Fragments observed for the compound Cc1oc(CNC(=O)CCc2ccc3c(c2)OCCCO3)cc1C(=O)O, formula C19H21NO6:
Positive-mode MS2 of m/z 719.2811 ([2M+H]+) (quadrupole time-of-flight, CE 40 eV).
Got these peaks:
360.1438 56 C19H22NO6+
342.1334 52 C19H20NO5+
234.1118 31 C13H16NO3+
232.0959 3 C13H14NO3+
223.1325 5
222.1121 33 C12H16NO3+
206.0959 3
205.1219 2
205.0868 100 C12H13O3+
163.0769 10 C10H11O2+
139.0391 99 C7H7O3+
138.0534 9 C7H8NO2+
